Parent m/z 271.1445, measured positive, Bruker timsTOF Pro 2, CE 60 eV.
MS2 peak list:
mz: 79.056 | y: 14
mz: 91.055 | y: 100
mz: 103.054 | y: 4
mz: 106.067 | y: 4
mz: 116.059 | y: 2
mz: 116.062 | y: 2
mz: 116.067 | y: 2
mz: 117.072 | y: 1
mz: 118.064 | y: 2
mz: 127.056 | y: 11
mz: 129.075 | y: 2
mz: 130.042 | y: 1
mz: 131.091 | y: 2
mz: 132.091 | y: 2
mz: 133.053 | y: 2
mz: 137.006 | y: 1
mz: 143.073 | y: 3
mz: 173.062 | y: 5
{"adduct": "[M+H]+", "formula": "C16H18N2O2", "smiles": "C=CCC(C(=O)NCc1cnoc1C)c1ccccc1"}
